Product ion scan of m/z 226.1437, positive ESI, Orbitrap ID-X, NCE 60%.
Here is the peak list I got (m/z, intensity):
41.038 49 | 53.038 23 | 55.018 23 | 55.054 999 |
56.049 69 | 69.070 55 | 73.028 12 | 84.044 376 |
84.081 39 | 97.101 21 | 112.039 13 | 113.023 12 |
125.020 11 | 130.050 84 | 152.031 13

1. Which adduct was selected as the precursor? [M+H]+
2. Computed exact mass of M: 225.1365
3. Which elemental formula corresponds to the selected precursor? C12H20NO3+
4. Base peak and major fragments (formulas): 130.050 C5H8NO3+; 84.044 C4H6NO+; 69.070 C5H9+; 56.049 C3H6N+; 55.054 C4H7+
5. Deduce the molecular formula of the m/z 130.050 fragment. C5H8NO3+
6. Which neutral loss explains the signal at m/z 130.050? C7H12
7. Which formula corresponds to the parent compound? C12H19NO3
8. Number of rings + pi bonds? 4
9. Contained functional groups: carboxylic acid, lactam
10. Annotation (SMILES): CC1CCC(N2CC(C(=O)O)CC2=O)CC1
